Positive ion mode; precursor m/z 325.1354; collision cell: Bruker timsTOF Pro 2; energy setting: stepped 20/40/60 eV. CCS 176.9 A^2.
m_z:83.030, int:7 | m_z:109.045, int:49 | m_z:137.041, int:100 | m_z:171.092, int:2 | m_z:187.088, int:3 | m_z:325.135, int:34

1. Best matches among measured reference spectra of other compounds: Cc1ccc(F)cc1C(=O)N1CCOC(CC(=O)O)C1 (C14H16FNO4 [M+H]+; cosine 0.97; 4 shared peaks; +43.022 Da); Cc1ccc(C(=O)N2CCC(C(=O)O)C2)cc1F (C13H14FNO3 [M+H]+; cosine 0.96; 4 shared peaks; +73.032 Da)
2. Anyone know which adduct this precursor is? [M+H]+
3. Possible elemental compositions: C19H17FN2O2 (+2.2 ppm), C11H16N8O4 (-4.1 ppm), C14H17F5N2O (+6.2 ppm); 50 CHNOPSFCl formulas within 10 ppm
4. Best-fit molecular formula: C19H17FN2O2
5. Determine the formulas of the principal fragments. 137.041 C8H6FO+, 109.045 C7H6F+
6. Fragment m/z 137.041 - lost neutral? C11H12N2O
7. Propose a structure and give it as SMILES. O=C(c1ccc(CF)cc1)N1CCC2(C1)C(=O)Nc1ccccc12
8. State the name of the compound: 1'-[4-(fluoromethyl)benzoyl]-1,2-dihydrospiro[indole-3,3'-pyrrolidin]-2-one
